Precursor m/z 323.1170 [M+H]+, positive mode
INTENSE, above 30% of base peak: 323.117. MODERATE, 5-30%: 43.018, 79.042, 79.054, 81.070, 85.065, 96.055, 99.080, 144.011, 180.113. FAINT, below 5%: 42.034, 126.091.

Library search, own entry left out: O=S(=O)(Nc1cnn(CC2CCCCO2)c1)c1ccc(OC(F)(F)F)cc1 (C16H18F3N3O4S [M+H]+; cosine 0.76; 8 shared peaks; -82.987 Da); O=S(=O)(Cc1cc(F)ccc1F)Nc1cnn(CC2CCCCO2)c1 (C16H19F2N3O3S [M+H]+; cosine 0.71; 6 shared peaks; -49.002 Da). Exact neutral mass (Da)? 322.1100. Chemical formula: C14H18N4O3S. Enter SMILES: O=S(=O)(Nc1cnn(CC2CCCCO2)c1)c1cccnc1. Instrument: Orbitrap ID-X, MSn scans merged into one pseudo-MS2. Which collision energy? merged NCE 20/40/45/60.
